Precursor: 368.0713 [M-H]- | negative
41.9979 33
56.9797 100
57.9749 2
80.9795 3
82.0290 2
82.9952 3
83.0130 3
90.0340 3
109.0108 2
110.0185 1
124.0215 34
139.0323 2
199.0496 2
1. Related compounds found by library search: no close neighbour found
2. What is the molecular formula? C18H15N3O4S
3. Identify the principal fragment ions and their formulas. 41.9979 CNO-
4. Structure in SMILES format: CC(=NNC(=O)c1c(-c2ccccc2)noc1C)c1ccc(C(=O)O)s1
5. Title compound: 5-{N-[(5-methyl-3-phenyl-4-isoxazolyl)carbonyl]ethanehydrazonoyl}-2-thiophenecarboxylic acid
6. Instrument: Orbitrap ID-X
7. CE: NCE 60
